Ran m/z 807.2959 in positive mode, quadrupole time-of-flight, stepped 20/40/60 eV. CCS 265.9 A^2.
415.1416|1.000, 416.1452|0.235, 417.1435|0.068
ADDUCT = [2M+Na]+
FORMULA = C18H24N4O4S
